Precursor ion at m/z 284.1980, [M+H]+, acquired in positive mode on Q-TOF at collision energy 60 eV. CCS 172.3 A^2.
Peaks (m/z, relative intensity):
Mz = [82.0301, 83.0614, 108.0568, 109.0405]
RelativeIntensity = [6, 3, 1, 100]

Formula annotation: C14H25N3O3. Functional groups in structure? amide; alcohol; pyrazole. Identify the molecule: 1-tert-butyl-N-(2-ethyl-1,3-dihydroxypropan-2-yl)-5-methyl-1H-pyrazole-4-carboxamide. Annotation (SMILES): CCC(CO)(CO)NC(=O)c1cnn(C(C)(C)C)c1C.
